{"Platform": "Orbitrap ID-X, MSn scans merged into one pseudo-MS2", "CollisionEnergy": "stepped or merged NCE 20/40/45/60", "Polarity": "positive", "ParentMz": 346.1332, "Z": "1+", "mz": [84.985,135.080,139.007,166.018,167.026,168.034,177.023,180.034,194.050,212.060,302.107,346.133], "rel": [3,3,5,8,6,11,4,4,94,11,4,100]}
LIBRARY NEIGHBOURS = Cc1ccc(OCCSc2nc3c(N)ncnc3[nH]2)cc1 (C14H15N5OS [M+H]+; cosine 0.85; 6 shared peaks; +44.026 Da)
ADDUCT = [M+H]+
CANDIDATE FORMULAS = C16H19N5O2S (-0.1 ppm), C16H16F5N3 (-1.5 ppm), C9H22ClFN7O2P (+4.1 ppm); 32 CHNOPSFCl formulas within 5 ppm
FORMULA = C16H19N5O2S
FRAGMENTS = 302.107 C14H16N5OS+, 212.060 C7H10N5OS+, 194.050 C7H8N5S+, 180.034 C6H6N5S+, 177.023 C7H5N4S+, 168.034 C5H6N5S+, 167.026 C5H5N5S+, 166.018 C5H4N5S+
RDBE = 10
SMILES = Cc1ccc(OCCn2c(SCCO)nc3c(N)ncnc32)cc1
